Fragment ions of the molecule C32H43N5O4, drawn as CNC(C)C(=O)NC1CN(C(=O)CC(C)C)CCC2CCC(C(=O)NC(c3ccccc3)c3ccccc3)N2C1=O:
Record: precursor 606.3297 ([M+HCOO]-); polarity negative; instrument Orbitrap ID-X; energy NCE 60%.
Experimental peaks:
406.249 = 11 <C25H32N3O2->
322.191 = 23
305.164 = 12
291.149 = 4
208.076 = 5 <C14H10NO->
195.149 = 32 <C11H19N2O->
167.086 = 10 <C13H11->
165.103 = 4 <C9H13N2O->
163.050 = 4
155.082 = 4 <C7H11N2O2->
136.076 = 4
102.034 = 10 <C7H4N->
101.072 = 6 <C4H9N2O->
100.076 = 100 <C5H10NO->
82.066 = 4 <C5H8N->
44.998 = 6
